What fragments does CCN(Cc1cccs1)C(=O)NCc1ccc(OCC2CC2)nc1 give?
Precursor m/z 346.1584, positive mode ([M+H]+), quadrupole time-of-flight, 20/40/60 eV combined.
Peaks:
strong (>30%): 151.0511 292.1121
medium (5-30%): 97.0109 108.0447 133.0402 168.0485 185.0750 346.1588
Collision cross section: 186.7
